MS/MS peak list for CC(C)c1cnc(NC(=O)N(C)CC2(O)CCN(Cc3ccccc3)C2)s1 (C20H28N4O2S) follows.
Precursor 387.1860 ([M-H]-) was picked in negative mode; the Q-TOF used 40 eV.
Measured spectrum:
97.9943 82 C3H2N2S-
99.0017 7 C3H3N2S-
107.0608 2 C6H7N2-
112.0517 6
141.0492 100 C6H9N2S-
212.0864 6 C9H14N3OS-
